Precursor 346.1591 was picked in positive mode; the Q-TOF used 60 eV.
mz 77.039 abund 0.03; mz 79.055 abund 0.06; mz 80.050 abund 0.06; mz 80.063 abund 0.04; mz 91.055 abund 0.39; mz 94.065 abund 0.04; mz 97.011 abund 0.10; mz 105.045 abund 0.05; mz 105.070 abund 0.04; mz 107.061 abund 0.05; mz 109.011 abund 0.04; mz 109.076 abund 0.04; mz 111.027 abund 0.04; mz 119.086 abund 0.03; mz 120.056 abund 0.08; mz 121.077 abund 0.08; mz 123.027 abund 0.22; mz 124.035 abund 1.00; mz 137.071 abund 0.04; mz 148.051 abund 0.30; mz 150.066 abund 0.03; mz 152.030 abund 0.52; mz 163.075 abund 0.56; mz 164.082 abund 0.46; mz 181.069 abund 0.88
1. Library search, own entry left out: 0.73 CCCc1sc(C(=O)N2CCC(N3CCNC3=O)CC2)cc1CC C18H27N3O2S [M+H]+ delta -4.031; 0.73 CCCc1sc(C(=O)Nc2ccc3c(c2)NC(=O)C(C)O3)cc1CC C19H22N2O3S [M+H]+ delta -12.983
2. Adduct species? [M+H]+
3. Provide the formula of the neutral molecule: C18H23N3O2S
4. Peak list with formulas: 181.069 C10H13OS+, 164.082 C8H10N3O+, 148.051 C7H6N3O+, 124.035 C7H8S+, 123.027 C7H7S+, 121.077 C7H9N2+, 120.056 C6H6N3+, 105.045 C6H5N2+
5. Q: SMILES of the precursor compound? CCCc1sc(C(=O)N2CCc3nn(C)c(=O)cc3C2)cc1CC
6. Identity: 6-(4-ethyl-5-propylthiophene-2-carbonyl)-2-methyl-2H,3H,5H,6H,7H,8H-pyrido[4,3-c]pyridazin-3-one
